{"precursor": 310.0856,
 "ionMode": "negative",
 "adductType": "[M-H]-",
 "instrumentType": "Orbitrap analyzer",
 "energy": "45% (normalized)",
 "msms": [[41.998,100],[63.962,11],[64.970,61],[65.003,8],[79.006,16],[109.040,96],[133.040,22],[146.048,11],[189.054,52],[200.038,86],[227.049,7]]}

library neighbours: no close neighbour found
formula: C13H17N3O4S
groups: sulfonamide, furan
smiles: CC(C)CNS(=O)(=O)c1ccc(-c2nnc(C3CC3)o2)o1
name: 5-(5-CYCLOPROPYL-1,3,4-OXADIAZOL-2-YL)-N-(2-METHYLPROPYL)FURAN-2-SULFONAMIDE
